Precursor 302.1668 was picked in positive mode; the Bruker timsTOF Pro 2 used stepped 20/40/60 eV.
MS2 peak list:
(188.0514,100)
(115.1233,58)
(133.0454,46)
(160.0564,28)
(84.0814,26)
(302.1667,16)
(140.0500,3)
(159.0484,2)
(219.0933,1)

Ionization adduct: [M+H]+
What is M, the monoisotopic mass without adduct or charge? 301.1590
Give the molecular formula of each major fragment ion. 188.0514 C11H7FNO+; 160.0564 C10H7FN+; 140.0500 C10H6N+; 115.1233 C6H15N2+; 84.0814 C5H10N+
From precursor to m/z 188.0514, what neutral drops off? C6H14N2
What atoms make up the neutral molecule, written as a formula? C17H20FN3O
Substructures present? amide, secondary amine, benzene ring, piperidine, aryl fluoride
Suggested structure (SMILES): CNC1CCN(C(=O)c2c[nH]cc2-c2ccc(F)cc2)CC1
Name: 1-[4-(4-fluorophenyl)-1H-pyrrole-3-carbonyl]-N-methylpiperidin-4-amine
